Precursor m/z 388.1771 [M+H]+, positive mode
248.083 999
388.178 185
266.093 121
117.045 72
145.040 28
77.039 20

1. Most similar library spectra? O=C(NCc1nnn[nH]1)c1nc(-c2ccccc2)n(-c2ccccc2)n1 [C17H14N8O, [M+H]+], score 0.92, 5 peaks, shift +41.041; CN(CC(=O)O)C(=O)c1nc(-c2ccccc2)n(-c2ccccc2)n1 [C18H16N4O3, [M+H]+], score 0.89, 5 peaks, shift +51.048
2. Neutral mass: 387.1695
3. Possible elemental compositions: C22H21N5O2 (+0.8 ppm), C13H29N3O8S (+5.9 ppm), C10H27ClN9O3P (+9.1 ppm), C27H21N3 (-9.6 ppm); 80 CHNOPSFCl formulas within 10 ppm
4. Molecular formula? C22H21N5O2
5. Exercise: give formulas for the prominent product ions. 266.093 C15H12N3O2+, 248.083 C15H10N3O+
6. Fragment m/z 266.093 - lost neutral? C7H10N2
7. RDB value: 15
8. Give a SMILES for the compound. O=C1CC2(CCN(C(=O)c3nc(-c4ccccc4)n(-c4ccccc4)n3)C2)CN1
9. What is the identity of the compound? 7-(1,5-diphenyl-1H-1,2,4-triazole-3-carbonyl)-2,7-diazaspiro[4.4]nonan-3-one
10. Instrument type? Bruker timsTOF Pro 2
11. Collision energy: 40 eV
12. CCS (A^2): 200.1
